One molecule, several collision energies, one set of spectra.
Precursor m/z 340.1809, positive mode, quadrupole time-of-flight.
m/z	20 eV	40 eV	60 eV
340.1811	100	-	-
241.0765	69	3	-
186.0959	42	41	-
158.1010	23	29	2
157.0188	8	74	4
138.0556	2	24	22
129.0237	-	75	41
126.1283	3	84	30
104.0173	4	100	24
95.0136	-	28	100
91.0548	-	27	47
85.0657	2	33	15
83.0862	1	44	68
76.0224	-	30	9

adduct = [M+H]+
fragments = 241.0765 C9H13N4O2S+, 186.0959 C9H16NOS+, 158.1010 C8H16NS+, 157.0188 C4H5N4OS+, 129.0237 C3H5N4S+, 126.1283 C8H16N+, 104.0173 C3H6NOS+, 85.0657 C5H9O+
formula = C15H25N5O2S
smiles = CC(Sc1nnnn1C1CCOCC1)C(=O)NC1CCCCC1
name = N-cyclohexyl-2-{[1-(oxan-4-yl)-1H-1,2,3,4-tetrazol-5-yl]sulfanyl}propanamide
